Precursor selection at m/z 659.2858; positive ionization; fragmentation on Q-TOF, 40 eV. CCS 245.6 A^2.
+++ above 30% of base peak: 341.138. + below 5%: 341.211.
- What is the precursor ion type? [2M+Na]+
- Computed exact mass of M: 318.1481
- What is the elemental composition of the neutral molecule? C19H18N4O
- Annotate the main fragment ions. 341.138 C19H18N4NaO+
- How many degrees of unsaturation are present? 13
